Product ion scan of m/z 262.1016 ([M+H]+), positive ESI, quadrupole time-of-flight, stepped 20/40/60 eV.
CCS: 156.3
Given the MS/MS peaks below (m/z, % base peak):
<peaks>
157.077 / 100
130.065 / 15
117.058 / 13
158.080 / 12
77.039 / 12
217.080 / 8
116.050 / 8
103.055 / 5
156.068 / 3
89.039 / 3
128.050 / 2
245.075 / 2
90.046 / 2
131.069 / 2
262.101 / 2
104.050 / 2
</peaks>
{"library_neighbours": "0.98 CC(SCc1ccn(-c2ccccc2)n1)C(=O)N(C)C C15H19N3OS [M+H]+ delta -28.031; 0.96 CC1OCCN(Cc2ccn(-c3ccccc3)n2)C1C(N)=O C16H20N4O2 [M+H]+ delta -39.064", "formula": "C13H15N3OS", "diagnostic_ions": "77.039 = phenyl", "name": "2-{[(1-phenyl-1H-pyrazol-3-yl)methyl]sulfanyl}propanamide", "smiles": "CC(SCc1ccn(-c2ccccc2)n1)C(N)=O"}
